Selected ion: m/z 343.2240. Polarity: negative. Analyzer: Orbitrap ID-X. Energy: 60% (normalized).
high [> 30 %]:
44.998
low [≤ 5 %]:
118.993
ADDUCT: [M+HCOO]-
CANDIDATE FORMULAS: C16H30N2O3 (+0.5 ppm)
FORMULA: C16H30N2O3
SMILES: CC1(C)CCCN(C(=O)NCCC2(O)CCOCC2)CC1
